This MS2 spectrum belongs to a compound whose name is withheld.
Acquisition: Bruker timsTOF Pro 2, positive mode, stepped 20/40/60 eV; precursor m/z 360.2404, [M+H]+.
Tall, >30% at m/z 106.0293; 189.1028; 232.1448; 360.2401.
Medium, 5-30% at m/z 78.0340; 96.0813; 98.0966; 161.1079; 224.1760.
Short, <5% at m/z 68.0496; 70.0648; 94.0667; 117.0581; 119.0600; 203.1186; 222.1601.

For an [M+H]+ ion, the uncharged species has mass 360.2404 - 1.0073 = 359.2331 Da.
Mass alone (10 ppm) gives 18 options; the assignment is C19H29N5O2, error +2.8 ppm, RDBE 8.
Explaining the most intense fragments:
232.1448 C13H18N3O+, loss of C6H12N2O
224.1760 C12H22N3O+, loss of C7H8N2O
189.1028 C11H13N2O+, loss of C8H17N3O
161.1079 C10H13N2+, loss of C9H17N3O2
106.0293 C6H4NO+, loss of C13H26N4O
98.0966 C6H12N+, loss of C13H18N4O2
96.0813 C6H10N+, loss of C13H20N4O2
78.0340 C5H4N+, loss of C14H26N4O2
Fragmentation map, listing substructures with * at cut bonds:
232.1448 *CN1CCC(N(C)C(=O)c2ccncc2)CC1
224.1760 *C1CCN(CC(=O)N2CCN(C)CC2)CC1
106.0293 *C(=O)c1ccncc1
98.0966 *CN1CCC(*)CC1
The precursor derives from N-methyl-N-{1-[2-(4-methylpiperazin-1-yl)-2-oxoethyl]piperidin-4-yl}pyridine-4-carboxamide (C19H29N5O2), SMILES CN1CCN(C(=O)CN2CCC(N(C)C(=O)c3ccncc3)CC2)CC1.
